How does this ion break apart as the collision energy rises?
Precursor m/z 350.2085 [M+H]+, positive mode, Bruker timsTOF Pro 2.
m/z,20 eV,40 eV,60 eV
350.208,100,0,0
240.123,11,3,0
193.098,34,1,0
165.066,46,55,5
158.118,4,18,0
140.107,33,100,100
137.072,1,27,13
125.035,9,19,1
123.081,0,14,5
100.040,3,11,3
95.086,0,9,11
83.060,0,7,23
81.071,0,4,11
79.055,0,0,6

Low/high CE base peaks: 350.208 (C18H28N3O4+) / 140.107 (C8H14NO+).
{"fragments": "193.098 C10H13N2O2+; 165.066 C8H9N2O2+; 158.118 C8H16NO2+; 140.107 C8H14NO+; 137.072 C7H9N2O+; 125.035 C5H5N2O2+; 123.081 C8H11O+; 100.040 C4H6NO2+", "formula": "C18H27N3O4", "smiles": "O=C(O)CCC1CCCCN1C(=O)CCc1nc(C2CCCC2)no1"}
